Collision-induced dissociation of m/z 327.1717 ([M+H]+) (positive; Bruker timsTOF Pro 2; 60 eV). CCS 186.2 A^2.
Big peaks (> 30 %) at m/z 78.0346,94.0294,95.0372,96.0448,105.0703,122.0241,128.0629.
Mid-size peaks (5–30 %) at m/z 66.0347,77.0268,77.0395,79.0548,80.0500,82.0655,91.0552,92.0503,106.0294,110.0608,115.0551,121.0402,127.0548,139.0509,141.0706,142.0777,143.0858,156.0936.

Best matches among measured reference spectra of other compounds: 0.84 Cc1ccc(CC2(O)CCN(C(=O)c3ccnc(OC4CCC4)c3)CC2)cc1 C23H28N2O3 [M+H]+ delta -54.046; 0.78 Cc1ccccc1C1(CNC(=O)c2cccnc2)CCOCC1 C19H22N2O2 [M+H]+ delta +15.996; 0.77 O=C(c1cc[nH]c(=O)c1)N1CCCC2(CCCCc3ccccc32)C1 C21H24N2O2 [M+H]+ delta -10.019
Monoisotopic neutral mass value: 326.1630
Molecular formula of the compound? C19H22N2O3
Calculated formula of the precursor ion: C19H23N2O3+
Substructure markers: 91.0552 = benzyl/tropylium
Identify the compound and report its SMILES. Cc1cccc(CC2(O)CCN(C(=O)c3cc[nH]c(=O)c3)CC2)c1
